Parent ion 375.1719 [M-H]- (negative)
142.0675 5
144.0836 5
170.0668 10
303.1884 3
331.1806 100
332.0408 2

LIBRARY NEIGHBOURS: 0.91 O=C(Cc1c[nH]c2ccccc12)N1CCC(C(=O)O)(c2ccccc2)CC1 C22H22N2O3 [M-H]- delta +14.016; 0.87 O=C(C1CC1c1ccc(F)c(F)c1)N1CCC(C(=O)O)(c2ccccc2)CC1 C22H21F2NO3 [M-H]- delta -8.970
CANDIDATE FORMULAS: C23H24N2O3 (+1.3 ppm), C10H29ClN8O3S (+5.3 ppm), C17H32ClF3OS (-6.0 ppm); 80 CHNOPSFCl formulas within 10 ppm
FORMULA: C23H24N2O3
FRAGMENTS: 331.1806 C22H23N2O-, 144.0836 C10H10N-, 142.0675 C10H8N-
SMILES: Cc1cccc2[nH]cc(CC(=O)N3CCC(C(=O)O)(c4ccccc4)CC3)c12
INSTRUMENT: Bruker timsTOF Pro 2
COLLISION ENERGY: 20/40/60 eV combined
CCS: 200.9
